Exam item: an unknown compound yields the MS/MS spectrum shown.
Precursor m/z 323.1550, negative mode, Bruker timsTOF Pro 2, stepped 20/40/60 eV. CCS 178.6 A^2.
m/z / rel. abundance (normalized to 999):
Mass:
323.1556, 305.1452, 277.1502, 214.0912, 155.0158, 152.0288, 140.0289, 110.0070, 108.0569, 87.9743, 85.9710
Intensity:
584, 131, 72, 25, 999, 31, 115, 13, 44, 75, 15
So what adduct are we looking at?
[M-H]-
Which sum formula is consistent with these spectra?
C15H24N4O2S
Functional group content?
amide
Which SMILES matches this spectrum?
CC1CCCC(NC(=O)C[S+]([O-])c2n[nH]c(C3CC3)n2)C1C
